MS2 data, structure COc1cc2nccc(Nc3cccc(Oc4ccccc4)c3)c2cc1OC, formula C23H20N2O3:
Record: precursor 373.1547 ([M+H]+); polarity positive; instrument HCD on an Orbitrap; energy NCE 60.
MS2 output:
"m/z","Intensity (%)"
"299.1191","5"
"311.1188","8"
"327.1137","14"
"328.1214","3"
"329.1292","26"
"339.1137","8"
"357.1242","100"
"373.1559","6"
